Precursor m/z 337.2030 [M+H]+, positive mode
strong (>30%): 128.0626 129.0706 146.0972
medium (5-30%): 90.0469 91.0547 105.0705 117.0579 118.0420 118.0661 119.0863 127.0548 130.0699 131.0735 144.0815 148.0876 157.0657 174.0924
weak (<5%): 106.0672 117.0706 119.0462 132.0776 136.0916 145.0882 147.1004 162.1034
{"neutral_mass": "336.1950", "candidate_formulas": "C20H24N4O (+2.1 ppm), C18H34Cl2O (-8.8 ppm), C13H29N4O4P (+9.2 ppm); 25 CHNOPSFCl formulas within 10 ppm", "formula": "C20H24N4O", "diagnostic_ions": "91.0547 = benzyl/tropylium", "smiles": "Cc1cc(C)nc(N(Cc2ccc(C(=O)NC3CC3)cc2)C2CC2)n1", "name": "N-cyclopropyl-4-{[cyclopropyl(4,6-dimethylpyrimidin-2-yl)amino]methyl}benzamide", "instrument": "Bruker timsTOF Pro 2", "collision_energy": "40 eV", "ccs": "192.3"}
